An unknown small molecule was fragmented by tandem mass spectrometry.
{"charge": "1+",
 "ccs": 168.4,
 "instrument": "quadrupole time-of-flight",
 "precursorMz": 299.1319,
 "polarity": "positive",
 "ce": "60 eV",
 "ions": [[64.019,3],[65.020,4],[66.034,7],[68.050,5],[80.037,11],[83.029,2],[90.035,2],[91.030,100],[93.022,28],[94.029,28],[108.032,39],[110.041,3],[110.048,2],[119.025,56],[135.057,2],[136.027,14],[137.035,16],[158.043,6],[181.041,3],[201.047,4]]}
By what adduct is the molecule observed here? [M+H]+. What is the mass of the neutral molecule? 298.1241. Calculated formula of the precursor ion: C13H17F2N4O2+. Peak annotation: 137.035 C6H5N2O2+, 136.027 C6H4N2O2+, 94.029 C5H4NO+. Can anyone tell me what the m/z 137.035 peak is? C6H5N2O2+. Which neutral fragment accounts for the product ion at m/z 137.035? C7H12F2N2. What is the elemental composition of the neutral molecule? C13H16F2N4O2. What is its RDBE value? 7. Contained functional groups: nitrile, urea, pyridine. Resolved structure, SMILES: CC(CC#N)N(C)C(=O)Nc1cccc(OCC(F)F)n1.
